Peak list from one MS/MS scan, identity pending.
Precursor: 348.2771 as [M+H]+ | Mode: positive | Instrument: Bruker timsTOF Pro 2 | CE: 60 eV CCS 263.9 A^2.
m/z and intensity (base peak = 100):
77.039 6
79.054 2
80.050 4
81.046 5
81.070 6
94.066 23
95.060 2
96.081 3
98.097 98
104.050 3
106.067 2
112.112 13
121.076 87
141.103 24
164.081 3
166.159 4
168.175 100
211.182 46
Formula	C19H33N5O
Smiles	C(C)(C)CCN1CCC(CNC(=O)NC2CCc3cn[nH]c3C2)CC1
